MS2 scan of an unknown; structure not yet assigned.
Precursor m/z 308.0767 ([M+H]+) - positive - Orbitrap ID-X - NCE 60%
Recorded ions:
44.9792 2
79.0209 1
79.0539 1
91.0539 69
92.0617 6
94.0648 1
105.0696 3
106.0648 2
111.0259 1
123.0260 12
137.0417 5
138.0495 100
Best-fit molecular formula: C15H17NO2S2
Give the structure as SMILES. Cc1ccc(S(C)=NS(=O)(=O)c2ccc(C)cc2)cc1
